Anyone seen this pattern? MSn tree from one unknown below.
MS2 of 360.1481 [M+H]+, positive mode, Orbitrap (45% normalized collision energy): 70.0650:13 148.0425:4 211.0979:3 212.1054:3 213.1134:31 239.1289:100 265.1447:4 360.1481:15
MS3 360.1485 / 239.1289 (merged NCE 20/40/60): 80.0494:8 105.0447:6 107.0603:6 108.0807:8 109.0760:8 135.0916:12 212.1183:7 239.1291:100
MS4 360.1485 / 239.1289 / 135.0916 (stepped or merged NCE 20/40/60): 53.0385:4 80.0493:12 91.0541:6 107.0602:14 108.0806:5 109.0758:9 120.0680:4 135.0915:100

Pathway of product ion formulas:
C17H22N5O2S+, minus C3H7NO2S gives C14H15N4+
Formula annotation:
C17H21N5O2S
In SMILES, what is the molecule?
CS(=O)(=O)NC1CC(Nc2nc(-c3cccnc3)nc3c2CCC3)C1
